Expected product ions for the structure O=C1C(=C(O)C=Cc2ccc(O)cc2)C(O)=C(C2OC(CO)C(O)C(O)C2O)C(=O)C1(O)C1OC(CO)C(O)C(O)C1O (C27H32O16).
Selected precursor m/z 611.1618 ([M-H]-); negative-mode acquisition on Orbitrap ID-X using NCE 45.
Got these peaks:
mz_values: [119.049, 131.034, 193.013, 207.050, 243.065, 255.065, 257.044, 286.047, 287.055, 300.063, 313.071, 358.068]
intensity_values: [0.661, 0.474, 0.396, 0.907, 0.377, 0.366, 0.383, 0.578, 1.000, 0.493, 0.884, 0.379]
